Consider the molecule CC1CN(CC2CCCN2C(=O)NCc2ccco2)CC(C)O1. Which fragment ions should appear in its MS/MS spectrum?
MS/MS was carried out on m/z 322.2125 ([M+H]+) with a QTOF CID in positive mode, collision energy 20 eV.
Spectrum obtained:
m/z 84.080 intensidad 15; m/z 199.181 intensidad 100; m/z 207.114 intensidad 14; m/z 225.161 intensidad 2; m/z 322.214 intensidad 58
